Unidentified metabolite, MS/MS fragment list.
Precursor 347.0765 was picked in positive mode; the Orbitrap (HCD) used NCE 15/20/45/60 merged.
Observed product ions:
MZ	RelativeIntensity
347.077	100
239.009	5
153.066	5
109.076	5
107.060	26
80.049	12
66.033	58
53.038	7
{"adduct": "[M+H]+", "formula": "C16H12F2N4OS", "smiles": "Cc1ncnc(C(=O)Nc2nc(-c3ccc(F)cc3F)cs2)c1C"}
